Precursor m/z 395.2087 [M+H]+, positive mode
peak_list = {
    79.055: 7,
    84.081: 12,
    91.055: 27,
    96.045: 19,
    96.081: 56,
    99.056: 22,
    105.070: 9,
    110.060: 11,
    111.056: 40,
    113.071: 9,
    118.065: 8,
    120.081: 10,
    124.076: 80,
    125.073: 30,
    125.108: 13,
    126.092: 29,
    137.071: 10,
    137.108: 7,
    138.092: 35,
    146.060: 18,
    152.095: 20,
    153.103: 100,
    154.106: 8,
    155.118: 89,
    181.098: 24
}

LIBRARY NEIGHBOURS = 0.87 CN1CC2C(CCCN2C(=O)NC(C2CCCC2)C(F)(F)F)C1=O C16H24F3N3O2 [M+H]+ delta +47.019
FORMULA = C22H26N4O3
FRAGMENTS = 155.118 C8H15N2O+; 153.103 C8H13N2O+; 124.076 C7H10NO+; 111.056 C5H7N2O+; 96.081 C6H10N+
SMILES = N(Cc1ccc(Cn2ccccc2=O)cc1)C(=O)N1CCCC2C(=O)N(C)CC21
INSTRUMENT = Bruker timsTOF Pro 2
COLLISION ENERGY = 60 eV
CCS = 182.3
